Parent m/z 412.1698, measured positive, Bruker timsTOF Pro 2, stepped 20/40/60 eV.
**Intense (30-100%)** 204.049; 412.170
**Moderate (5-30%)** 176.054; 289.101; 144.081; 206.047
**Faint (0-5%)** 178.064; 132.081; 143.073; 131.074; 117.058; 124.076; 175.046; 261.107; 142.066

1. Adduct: [M+H]+
2. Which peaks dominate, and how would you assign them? 289.101 C15H17N2O2S+, 204.049 C11H10NOS+, 176.054 C10H10NS+
3. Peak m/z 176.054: C10H10NS+
4. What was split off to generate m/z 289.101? C7H9NO
5. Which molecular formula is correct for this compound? C22H25N3O3S
6. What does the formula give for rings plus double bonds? 12
7. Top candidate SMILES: CCN(CC(=O)Nc1cccc(OC)c1)C(=O)c1sc2nc(C)cc(C)c2c1C
